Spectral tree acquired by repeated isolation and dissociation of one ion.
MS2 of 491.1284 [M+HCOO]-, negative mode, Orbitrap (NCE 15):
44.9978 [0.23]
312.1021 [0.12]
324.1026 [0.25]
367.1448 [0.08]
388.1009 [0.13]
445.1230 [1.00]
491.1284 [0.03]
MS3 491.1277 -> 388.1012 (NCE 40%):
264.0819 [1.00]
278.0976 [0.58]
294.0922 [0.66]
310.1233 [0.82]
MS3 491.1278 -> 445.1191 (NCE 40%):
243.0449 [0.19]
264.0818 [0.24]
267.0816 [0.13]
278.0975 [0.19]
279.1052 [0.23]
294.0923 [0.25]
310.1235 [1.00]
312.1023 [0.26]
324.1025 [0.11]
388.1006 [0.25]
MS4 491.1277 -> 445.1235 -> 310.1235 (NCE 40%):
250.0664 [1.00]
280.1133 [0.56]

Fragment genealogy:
C23H24FN2O7S- -(CHFN)-> C22H23NO7S-
{"formula": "C22H23FN2O5S", "name": "Nesbuvir", "smiles": "CNC(=O)c1c(-c2ccc(F)cc2)oc2cc(N(CCO)S(C)(=O)=O)c(C3CC3)cc12"}
